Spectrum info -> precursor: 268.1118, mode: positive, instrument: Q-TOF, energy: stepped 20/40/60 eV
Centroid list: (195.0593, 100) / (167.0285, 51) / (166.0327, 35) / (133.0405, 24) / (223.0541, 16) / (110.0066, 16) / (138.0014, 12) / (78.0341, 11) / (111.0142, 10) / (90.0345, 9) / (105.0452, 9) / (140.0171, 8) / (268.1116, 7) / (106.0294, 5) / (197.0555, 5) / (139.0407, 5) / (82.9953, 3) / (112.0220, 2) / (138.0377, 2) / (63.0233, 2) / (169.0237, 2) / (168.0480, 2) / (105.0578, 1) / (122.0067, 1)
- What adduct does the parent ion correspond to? [M+H]+
- Formula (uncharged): C12H17N3O2S
- Please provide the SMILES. C(=O)(NCC(=O)N(C)C)c1ccc(SCC)nc1
